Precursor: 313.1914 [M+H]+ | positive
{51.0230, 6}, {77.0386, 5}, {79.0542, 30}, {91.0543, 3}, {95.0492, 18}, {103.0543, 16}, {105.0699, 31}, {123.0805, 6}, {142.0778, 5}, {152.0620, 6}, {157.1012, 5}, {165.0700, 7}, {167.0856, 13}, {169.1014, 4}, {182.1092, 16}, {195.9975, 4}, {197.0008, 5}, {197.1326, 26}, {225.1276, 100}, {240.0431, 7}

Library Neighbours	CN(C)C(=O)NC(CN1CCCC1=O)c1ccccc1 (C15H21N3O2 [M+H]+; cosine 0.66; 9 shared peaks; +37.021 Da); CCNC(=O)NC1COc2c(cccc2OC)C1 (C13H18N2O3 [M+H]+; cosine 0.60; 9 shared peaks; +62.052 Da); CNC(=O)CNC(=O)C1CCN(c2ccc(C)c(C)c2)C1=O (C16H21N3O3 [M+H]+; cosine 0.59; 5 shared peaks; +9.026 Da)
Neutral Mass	312.1838
Candidate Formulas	C11H26ClFN6O (+0.2 ppm), C19H24N2O2 (+1.1 ppm), C9H22F2N8O2 (+2.4 ppm), C14H25ClN6 (+3.8 ppm), C18H29ClO2 (-4.8 ppm); 14 CHNOPSFCl formulas within 5 ppm
Formula	C19H24N2O2
Precursor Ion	C19H25N2O2+
Diagnostic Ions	91.0543 = benzyl/tropylium; 77.0386 = phenyl
Smiles	Cc1cc(C)cc(Oc2ccc(CNC(=O)C(C)N)cc2C)c1
Instrument	Orbitrap ID-X, MSn scans merged into one pseudo-MS2
Collision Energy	merged NCE 20/30/40/60
